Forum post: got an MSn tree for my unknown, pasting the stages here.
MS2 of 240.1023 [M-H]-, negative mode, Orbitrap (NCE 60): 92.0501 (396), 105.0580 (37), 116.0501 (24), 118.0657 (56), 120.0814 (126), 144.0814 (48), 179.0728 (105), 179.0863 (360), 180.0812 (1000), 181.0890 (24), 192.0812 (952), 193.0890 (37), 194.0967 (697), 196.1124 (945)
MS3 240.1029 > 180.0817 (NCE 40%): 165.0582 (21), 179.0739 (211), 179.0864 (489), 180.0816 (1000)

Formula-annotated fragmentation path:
C15H14NO2- -(C2H4O2)-> C13H10N-
Q: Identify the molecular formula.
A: C15H15NO2
Q: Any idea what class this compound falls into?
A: Benzoic acids and derivatives
Q: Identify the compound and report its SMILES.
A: Cc1cccc(Nc2ccccc2C(=O)O)c1C
Q: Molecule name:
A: mefenamic acid
